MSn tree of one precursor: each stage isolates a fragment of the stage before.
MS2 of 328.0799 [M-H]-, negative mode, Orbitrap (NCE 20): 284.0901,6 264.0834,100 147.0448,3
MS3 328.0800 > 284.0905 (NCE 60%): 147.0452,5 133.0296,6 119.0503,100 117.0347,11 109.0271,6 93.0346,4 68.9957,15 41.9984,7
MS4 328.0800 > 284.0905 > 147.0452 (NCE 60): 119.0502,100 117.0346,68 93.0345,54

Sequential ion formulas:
C15H13F3NO4- -(CO2)-> C14H13F3NO2- -(C5H6F3N)-> C9H7O2-
1. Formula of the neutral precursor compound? C15H14F3NO4
2. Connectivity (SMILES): O=C(C1COc2ccccc21)N1CCC(C(=O)O)(C(F)(F)F)C1
